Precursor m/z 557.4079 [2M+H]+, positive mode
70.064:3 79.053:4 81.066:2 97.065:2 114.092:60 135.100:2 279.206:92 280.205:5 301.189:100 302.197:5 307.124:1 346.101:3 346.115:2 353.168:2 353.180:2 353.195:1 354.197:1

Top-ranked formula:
C16H26N2O2
Compound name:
1-(3-cyclopropylcyclohexyl)-3-{7-oxabicyclo[2.2.1]heptan-2-yl}urea
Q: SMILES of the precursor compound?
O=C(NC1CCCC(C2CC2)C1)NC1CC2CCC1O2
MS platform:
Bruker timsTOF Pro 2
Which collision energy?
20/40/60 eV combined
Collision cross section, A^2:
248.7
